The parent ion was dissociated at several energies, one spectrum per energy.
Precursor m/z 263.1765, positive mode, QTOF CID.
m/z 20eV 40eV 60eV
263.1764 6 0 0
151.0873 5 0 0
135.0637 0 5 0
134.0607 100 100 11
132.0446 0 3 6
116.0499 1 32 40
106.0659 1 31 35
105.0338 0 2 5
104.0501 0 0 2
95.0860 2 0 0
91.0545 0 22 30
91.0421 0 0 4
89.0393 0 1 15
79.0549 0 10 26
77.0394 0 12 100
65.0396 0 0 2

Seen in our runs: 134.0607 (C8H8NO+) tops the low-energy scan, 77.0394 (C6H5+) tops the high-energy scan.
Ionization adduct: [M+H]+. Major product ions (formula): 134.0607 C8H8NO+, 116.0499 C8H6N+, 106.0659 C7H8N+, 91.0545 C7H7+, 89.0393 C7H5+, 79.0549 C6H7+, 77.0394 C6H5+. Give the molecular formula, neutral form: C15H22N2O2. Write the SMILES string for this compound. CNc1ccccc1C(=O)NC1CCOC(C)(C)C1. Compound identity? N-(2,2-dimethyloxan-4-yl)-2-(methylamino)benzamide.
